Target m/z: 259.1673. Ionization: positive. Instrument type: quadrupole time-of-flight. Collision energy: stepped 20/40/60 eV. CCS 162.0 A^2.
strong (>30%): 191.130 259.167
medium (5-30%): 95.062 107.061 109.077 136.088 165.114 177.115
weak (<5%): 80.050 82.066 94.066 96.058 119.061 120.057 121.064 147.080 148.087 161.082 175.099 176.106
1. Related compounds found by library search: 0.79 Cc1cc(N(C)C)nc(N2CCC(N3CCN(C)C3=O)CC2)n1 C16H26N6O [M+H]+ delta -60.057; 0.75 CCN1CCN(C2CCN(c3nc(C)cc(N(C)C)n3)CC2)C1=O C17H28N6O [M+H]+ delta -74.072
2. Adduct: [M+H]+
3. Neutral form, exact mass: 258.1593
4. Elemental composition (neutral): C13H18N6
5. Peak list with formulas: 191.130 C10H15N4+, 136.088 C7H10N3+, 107.061 C6H7N2+
6. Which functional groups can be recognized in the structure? pyrazole; pyrimidine
7. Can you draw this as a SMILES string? n1(C2CN(c3nc(C)cc(N(C)C)n3)C2)cccn1
